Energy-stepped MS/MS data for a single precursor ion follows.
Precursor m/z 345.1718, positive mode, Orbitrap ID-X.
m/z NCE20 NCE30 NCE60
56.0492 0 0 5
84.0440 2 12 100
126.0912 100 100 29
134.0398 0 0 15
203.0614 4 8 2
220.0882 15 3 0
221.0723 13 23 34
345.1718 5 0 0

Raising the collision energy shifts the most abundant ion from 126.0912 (C7H12NO+) to 84.0440 (C4H6NO+).
Adduct: [M+H]+
Fragments: 220.0882 C11H11FN3O+, 126.0912 C7H12NO+, 84.0440 C4H6NO+
Formula: C18H21FN4O2
Smiles: CC(C)N1CC(NC(=O)c2cc(-c3ccc(F)cc3)n(C)n2)CC1=O
